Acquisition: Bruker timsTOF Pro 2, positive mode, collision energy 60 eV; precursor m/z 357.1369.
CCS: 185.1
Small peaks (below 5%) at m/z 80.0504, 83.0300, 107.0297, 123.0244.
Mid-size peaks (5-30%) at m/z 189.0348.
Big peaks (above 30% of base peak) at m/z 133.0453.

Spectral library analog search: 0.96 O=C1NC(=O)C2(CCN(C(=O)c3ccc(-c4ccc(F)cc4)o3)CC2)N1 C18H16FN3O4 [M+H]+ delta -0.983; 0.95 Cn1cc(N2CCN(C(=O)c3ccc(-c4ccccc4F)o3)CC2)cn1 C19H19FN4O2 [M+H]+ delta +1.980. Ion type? [M+H]+. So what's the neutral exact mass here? 356.1285. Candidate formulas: C14H25FO7S (-2.5 ppm), C18H17FN4O3 (+3.2 ppm), C13H24O11 (-6.3 ppm), C13H26ClN2O5P (+8.0 ppm); 79 CHNOPSFCl formulas within 10 ppm. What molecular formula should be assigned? C18H17FN4O3. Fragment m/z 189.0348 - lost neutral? C7H12N4O. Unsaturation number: 12. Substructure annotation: amide, methoxy, benzene ring, pyrrolidine, furan, aryl fluoride. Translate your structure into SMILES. C1(OC)CN(C(=O)c2ccc(-c3ccccc3F)o2)CC1c1c[nH]nn1.
